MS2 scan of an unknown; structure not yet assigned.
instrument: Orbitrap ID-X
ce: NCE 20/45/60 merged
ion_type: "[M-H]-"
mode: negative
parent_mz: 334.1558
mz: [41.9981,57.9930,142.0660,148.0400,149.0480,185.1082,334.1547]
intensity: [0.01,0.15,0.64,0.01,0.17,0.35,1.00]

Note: [M-H]- assumed; M = 334.1558 + 1.0073 = 335.1631 Da.
Mass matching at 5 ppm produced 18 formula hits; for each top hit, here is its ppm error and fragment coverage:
C20H21N3O2 -0.9 ppm, 100%
C15H22ClN7 +1.7 ppm, 74%
C13H18FN9O +3.7 ppm, 75%
C17H22FN3O3 -4.3 ppm, 100%
C8H24F2N7O3P -4.6 ppm, 99%
Candidate C20H21N3O2 preferred (-0.9 ppm, RDBE 12); candidates such as C17H22FN3O3 achieve the same coverage only with more heteroatom kinds.
Fragment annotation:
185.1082 C12H13N2-, loss of C8H7NO2
149.0480 C8H7NO2-, loss of C12H13N2
142.0660 C10H8N-, loss of C10H12N2O2
57.9930 CNO2-, loss of C19H20N2
Class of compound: Indoles and derivatives / N-alkylindoles
These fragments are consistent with Tubastatin A, C20H21N3O2 (CN1CCc2c(c3ccccc3n2Cc2ccc(C(=O)NO)cc2)C1).
